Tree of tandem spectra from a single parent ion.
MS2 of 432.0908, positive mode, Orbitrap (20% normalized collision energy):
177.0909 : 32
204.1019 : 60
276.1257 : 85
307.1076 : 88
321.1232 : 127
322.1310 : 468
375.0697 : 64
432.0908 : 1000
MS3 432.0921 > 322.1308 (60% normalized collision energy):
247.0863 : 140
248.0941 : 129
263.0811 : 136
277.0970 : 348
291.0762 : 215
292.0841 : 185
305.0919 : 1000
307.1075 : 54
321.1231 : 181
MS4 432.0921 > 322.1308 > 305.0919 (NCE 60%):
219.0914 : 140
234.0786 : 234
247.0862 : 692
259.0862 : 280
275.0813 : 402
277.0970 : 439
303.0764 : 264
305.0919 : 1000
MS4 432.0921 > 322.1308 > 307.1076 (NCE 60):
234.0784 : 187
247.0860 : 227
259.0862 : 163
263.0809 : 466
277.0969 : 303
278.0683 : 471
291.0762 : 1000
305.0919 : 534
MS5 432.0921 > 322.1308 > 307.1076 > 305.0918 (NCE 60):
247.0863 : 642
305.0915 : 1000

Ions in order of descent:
C20H23BrN3O3+ -(CH5BrN)-> C19H18N2O3+ -(CH5)-> C18H13N2O3+
C20H23BrN3O3+ -(CH5BrN)-> C19H18N2O3+ -(CH3)-> C18H15N2O3+ -(H2)-> C18H13N2O3+
Q: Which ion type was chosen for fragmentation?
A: [M+H]+
Q: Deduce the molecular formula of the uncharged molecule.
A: C20H22BrN3O3
Q: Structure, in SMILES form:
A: CNC(=O)N1N=C(c2ccc(Br)cc2)c2cc(OC)c(OC)cc2CC1C
